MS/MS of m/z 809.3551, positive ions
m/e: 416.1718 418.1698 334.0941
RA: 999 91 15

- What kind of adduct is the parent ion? [2M+Na]+
- Mass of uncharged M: 393.1819
- Proposed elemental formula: C20H28ClN3O3
- Instrument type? Bruker timsTOF Pro 2
- Which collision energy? 40 eV
- CCS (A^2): 282.1
